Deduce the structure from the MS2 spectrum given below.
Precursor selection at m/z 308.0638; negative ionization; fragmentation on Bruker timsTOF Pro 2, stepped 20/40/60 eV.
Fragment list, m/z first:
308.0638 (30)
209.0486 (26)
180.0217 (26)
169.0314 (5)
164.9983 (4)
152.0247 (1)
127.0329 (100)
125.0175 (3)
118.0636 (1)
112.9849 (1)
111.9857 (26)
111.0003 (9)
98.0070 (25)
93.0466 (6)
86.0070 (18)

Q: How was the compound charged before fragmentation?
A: [M-H]-
Q: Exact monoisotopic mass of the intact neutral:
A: 309.0703
Q: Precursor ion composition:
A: C14H15ClN3OS-
Q: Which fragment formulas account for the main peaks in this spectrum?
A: 209.0486 C10H10ClN2O-; 180.0217 C9H7ClNO-; 127.0329 C5H7N2S-; 98.0070 C4H4NS-; 86.0070 C3H4NS-
Q: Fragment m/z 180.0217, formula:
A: C9H7ClNO-
Q: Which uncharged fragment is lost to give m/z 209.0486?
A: C4H5NS
Q: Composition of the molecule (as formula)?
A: C14H16ClN3OS
Q: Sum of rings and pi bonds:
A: 8
Q: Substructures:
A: urea; benzene ring; thiazole; aryl chloride
Q: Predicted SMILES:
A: Cc1ncc(CNC(=O)NC(C)c2ccc(Cl)cc2)s1
Q: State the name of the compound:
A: 1-[(1S)-1-(4-chlorophenyl)ethyl]-3-[(2-methyl-1,3-thiazol-5-yl)methyl]urea
